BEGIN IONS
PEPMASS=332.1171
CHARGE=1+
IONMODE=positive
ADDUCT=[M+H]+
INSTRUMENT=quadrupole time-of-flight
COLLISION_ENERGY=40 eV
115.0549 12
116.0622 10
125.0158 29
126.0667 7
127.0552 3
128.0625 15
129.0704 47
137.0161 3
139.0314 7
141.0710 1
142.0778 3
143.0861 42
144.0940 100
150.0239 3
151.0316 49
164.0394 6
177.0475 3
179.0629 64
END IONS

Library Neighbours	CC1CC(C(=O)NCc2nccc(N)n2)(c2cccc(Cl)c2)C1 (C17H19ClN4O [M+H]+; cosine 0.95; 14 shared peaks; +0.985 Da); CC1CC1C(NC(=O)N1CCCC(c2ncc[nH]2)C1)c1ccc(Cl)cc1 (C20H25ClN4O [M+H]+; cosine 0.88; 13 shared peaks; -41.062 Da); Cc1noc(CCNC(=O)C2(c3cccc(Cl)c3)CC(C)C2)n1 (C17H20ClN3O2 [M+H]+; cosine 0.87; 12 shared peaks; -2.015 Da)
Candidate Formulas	C15H23ClNO3P (-1.8 ppm), C17H18ClN3O2 (+3.2 ppm), C12H15F6N3O (-6.4 ppm), C10H23ClFN5S2 (+9.3 ppm); 57 CHNOPSFCl formulas within 10 ppm
Formula	C17H18ClN3O2
Rdbe	10
Name	1-(3-chlorophenyl)-3-methyl-N-(4-methyl-3-oxo-3,4-dihydropyrazin-2-yl)cyclobutane-1-carboxamide
Smiles	CC1CC(C(=O)Nc2nccn(C)c2=O)(c2cccc(Cl)c2)C1
